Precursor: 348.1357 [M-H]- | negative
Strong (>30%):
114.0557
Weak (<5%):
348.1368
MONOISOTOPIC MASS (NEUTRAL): 349.1426. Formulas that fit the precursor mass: C20H19N3O3 (+1.0 ppm), C14H25Cl2N5O (-1.8 ppm), C13H16FN9O2 (+5.4 ppm), C11H22F3N3O6 (-8.9 ppm); 65 CHNOPSFCl formulas within 10 ppm. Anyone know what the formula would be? C20H19N3O3. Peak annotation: 114.0557 C5H8NO2-. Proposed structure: N#Cc1ccccc1-c1ccc(CNC(=O)N2CCC(C(=O)O)C2)cc1. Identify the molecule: 1-[({2'-cyano-[1,1'-biphenyl]-4-yl}methyl)carbamoyl]pyrrolidine-3-carboxylic acid. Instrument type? Bruker timsTOF Pro 2. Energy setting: stepped 20/40/60 eV. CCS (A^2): 187.1.
